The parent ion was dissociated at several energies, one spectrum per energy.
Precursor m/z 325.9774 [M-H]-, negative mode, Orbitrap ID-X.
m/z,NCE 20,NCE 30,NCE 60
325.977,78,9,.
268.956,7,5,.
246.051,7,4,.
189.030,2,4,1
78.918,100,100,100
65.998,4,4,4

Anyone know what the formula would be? C11H10BrN3O4. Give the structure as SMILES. n1(C)c(NC(=O)c2ccc(Br)o2)cc(=O)n(C)c1=O.
